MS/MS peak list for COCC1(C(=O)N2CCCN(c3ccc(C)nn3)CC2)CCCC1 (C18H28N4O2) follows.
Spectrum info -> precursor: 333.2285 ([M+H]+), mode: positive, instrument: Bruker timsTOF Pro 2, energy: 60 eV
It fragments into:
above 30% of base peak: 79.054 [C6H7+]; 81.070 [C6H9+] | 5-30%: 77.039 [C6H5+]; 122.071 [C6H8N3+]; 150.103 [C8H12N3+] | below 5%: 113.096 [C7H13O+]; 136.087 [C7H10N3+]
CCS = 173.1
